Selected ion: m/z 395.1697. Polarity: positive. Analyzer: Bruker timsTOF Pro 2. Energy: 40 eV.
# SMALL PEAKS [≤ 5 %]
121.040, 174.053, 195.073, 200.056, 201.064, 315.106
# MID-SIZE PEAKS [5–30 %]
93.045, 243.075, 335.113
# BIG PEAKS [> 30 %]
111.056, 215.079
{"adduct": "[M+H]+", "formula": "C19H21F3N4O2", "groups": "amide, pyridine, pyrimidine, trifluoromethyl", "smiles": "Cc1nc2c(c(C(F)(F)F)n1)CC(C(=O)Nc1cccnc1OC(C)C)CC2"}
